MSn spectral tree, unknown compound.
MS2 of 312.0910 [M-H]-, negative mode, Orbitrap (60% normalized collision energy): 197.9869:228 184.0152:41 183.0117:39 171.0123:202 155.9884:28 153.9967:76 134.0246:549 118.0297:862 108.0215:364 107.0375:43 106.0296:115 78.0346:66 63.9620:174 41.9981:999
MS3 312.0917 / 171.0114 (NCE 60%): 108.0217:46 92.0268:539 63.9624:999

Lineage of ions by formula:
C14H18NO5S-, minus C7H11NO2 gives C7H7O3S-
1. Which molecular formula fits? C14H19NO5S
2. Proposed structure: COc1ccc(S(=O)(=O)NC(=O)C(C)OCC2CC2)cc1
